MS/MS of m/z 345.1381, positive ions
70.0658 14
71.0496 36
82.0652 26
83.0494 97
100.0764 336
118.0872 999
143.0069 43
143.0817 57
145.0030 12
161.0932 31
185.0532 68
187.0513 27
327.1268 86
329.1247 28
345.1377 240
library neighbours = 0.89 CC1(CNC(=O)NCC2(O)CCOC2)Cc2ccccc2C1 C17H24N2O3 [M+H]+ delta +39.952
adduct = [M+H]+
candidate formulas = C16H22ClFN2O3 (+1.5 ppm), C11H26Cl2N6S (-2.5 ppm), C9H18F6N4O3 (+7.3 ppm), C11H18FN8O2P (+9.8 ppm); 69 CHNOPSFCl formulas within 10 ppm
formula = C16H22ClFN2O3
fragments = 327.1268 C16H21ClFN2O2+, 185.0532 C10H11ClF+, 118.0872 C5H12NO2+, 100.0764 C5H10NO+, 83.0494 C5H7O+
smiles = CC(C)C(NC(=O)NCC1(O)CCOC1)c1ccc(Cl)cc1F
instrument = Bruker timsTOF Pro 2
collision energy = 20 eV
ccs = 179.8
